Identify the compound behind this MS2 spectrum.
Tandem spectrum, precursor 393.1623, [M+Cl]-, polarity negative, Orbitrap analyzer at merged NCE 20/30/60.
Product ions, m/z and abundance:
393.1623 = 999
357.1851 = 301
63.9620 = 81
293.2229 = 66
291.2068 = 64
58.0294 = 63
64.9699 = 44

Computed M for [M+Cl]-: 393.1623 - 34.9694 = 358.1929
Q: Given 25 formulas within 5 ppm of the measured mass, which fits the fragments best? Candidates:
C17H30N2O4S +0.8 ppm, 100%
C10H30N8O2S2 -1.2 ppm, 90%
C14H31FN2O5S -2.4 ppm, 79%
C12H31ClN6O2S +3.1 ppm, 100%
C11H31N6O3PS +3.6 ppm, 100%
Parsimony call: C17H30N2O4S (+0.8 ppm, RDBE 4) beats C12H31ClN6O2S, which covers the fragments equally but needs more heteroatom kinds.
Interpretation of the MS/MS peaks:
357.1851 C17H29N2O4S-, loss of hydrogen chloride (ClH)
293.2229 C17H29N2O2-, loss of ClHO2S
291.2068 C17H27N2O2-, loss of ClH3O2S
63.9620 O2S-, loss of C17H30ClN2O2
58.0294 C2H4NO-, loss of C15H26ClNO3S
Substructures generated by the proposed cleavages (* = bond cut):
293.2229 *CCC(C(=O)NC(C)(C)CC(C)(C)C)C1(*)CN(C(C)=O)C1
291.2068 *CCC(C(=O)NC(C)(C)CC(C)(C)C)C1(*)CN(C(C)=O)C1
58.0294 *N(*)C(C)=O
Identified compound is 2-acetyl-5,5-dioxo-N-(2,4,4-trimethylpentan-2-yl)-5lambda6-thia-2-azaspiro[3.4]octane-8-carboxamide; C17H30N2O4S; CC(=O)N1CC2(C1)C(C(=O)NC(C)(C)CC(C)(C)C)CCS2(=O)=O
